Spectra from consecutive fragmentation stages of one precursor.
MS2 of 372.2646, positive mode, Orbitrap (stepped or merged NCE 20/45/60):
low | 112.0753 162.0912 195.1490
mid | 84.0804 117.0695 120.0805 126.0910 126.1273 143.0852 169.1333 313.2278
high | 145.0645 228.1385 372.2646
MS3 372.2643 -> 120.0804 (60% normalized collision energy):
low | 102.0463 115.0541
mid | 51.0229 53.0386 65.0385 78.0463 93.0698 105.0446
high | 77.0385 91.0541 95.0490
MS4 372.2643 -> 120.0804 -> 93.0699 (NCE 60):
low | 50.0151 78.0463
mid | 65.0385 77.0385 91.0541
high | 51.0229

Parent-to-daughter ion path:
C22H34N3O2+ -(C14H24N2O2)-> C8H10N+ -(CHN)-> C7H9+
1. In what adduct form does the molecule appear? [M+H]+
2. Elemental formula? C22H33N3O2
3. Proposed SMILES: CC(=O)NC(CC(=O)N1CCCC1CN1CCCCC1)c1ccc(C)cc1
